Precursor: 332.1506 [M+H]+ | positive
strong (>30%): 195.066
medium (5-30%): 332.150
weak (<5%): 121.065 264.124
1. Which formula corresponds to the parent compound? C18H21NO5
2. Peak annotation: 195.066 C10H11O4+
3. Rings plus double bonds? 9
4. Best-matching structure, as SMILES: COc1ccc(C(=O)N2CCCC2c2ccco2)cc1OCCO
5. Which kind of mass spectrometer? Bruker timsTOF Pro 2
6. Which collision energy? 20 eV
